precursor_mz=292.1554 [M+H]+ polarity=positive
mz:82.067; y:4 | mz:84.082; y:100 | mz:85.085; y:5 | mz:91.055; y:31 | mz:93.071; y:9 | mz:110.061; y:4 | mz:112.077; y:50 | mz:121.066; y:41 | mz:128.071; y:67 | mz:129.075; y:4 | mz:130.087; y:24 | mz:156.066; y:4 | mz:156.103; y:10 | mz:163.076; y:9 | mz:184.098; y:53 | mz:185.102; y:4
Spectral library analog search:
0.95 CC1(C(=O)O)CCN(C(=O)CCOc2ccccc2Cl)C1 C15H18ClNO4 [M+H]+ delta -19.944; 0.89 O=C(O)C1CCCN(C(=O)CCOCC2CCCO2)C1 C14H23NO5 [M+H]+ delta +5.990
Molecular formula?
C16H21NO4
Functional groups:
carboxylic acid, amide, benzene ring, piperidine
Structure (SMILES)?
Cc1cccc(OCCC(=O)N2CCCC(C(=O)O)C2)c1
MS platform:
Bruker timsTOF Pro 2
Energy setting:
40 eV
CCS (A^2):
170.7
